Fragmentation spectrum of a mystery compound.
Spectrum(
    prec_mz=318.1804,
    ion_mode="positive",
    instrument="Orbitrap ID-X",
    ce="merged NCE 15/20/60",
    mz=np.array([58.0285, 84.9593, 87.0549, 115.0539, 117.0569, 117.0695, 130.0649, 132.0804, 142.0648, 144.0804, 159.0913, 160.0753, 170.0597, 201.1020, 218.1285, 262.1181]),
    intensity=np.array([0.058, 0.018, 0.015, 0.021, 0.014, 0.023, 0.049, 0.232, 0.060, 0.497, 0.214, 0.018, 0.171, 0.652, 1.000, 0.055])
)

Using [M+H]+, the arithmetic 318.1804 - 1.0073 gives 317.1731 Da for M.
Considering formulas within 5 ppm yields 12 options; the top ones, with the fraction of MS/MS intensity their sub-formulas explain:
C11H24N7O2P +0.7 ppm, 64%
C10H20FN9O2 +2.3 ppm, 70%
C17H23N3O3 -2.6 ppm, 99%
C8H25FN7O3P -2.9 ppm, 99%
C9H25ClFN7O2 -3.5 ppm, 28%
Candidate C17H23N3O3 preferred (-2.6 ppm, RDBE 8); candidates such as C8H25FN7O3P achieve the same coverage only with more heteroatom kinds.
Fragment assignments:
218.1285 C12H16N3O+, loss of a Boc group, as isobutene + CO2 (C5H8O2)
201.1020 C12H13N2O+, loss of C5H11NO2
170.0597 C11H8NO+, loss of C6H16N2O2
159.0913 C10H11N2+, loss of C7H13NO3; tryptophan immonium
144.0804 C10H10N+, loss of C7H14N2O3
142.0648 C10H8N+, loss of C7H16N2O3
132.0804 C9H10N+, loss of C8H14N2O3
The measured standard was Tert-butyl N-[2-(1H-indol-3-yl)-1-(methylcarbamoyl)ethyl]carbamate (C17H23N3O3), SMILES CNC(=O)C(Cc1c[nH]c2ccccc12)NC(=O)OC(C)(C)C.
